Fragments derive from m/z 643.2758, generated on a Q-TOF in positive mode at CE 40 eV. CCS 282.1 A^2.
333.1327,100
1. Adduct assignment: [2M+Na]+
2. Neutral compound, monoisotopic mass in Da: 310.1430
3. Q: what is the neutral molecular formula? C17H18N4O2
4. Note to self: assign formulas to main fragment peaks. 333.1327 C17H18N4NaO2+
